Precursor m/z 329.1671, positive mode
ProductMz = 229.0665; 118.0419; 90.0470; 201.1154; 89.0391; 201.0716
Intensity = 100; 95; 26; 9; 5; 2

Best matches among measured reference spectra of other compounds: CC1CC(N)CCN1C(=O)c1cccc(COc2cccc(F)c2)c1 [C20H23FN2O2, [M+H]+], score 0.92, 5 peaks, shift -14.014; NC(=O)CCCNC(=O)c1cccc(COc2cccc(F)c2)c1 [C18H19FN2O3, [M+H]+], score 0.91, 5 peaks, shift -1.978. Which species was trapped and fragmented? [M+H]+. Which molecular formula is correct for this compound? C19H21FN2O2. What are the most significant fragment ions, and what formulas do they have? 229.0665 C14H10FO2+; 90.0470 C7H6+; 89.0391 C7H5+. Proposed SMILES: NC1CCCN(C(=O)c2cccc(COc3cccc(F)c3)c2)C1. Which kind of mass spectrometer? Bruker timsTOF Pro 2. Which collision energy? 40 eV.
